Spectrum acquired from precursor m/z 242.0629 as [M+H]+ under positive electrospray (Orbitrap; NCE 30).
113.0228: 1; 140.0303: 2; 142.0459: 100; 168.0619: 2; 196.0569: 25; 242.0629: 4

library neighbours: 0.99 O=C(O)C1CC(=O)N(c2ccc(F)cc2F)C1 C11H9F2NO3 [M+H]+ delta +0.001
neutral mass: 241.0550
formula: C11H9F2NO3
fragments: 196.0569 C10H8F2NO+, 142.0459 C7H6F2N+
smiles: O=C1CC(C(=O)O)CN1c1c(F)cccc1F
name: 1-(2,6-difluorophenyl)-5-oxopyrrolidine-3-carboxylic acid
